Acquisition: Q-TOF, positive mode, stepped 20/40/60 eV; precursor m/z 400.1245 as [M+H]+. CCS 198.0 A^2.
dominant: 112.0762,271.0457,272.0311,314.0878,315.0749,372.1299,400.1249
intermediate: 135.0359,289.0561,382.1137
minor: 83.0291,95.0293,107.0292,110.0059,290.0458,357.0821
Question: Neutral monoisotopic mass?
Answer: 399.1165
Question: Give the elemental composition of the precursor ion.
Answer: C19H19FN5O2S+
Question: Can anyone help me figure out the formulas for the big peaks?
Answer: 372.1299 C18H19FN5OS+; 315.0749 C15H12FN4OS+; 314.0878 C15H13FN5S+; 272.0311 C13H7FN3OS+; 271.0457 C13H8FN4S+
Question: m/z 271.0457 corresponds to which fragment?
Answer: C13H8FN4S+
Question: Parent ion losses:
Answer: CO (carbon monoxide) to 372.1299
Question: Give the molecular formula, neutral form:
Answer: C19H18FN5O2S
Question: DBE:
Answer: 13
Question: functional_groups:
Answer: amide, lactam, benzene ring, piperazine, thiophene, aryl fluoride
Question: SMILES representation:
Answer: CC1(C)C(=O)NCCN1C(=O)c1nc(-c2cccs2)n(-c2ccc(F)cc2)n1
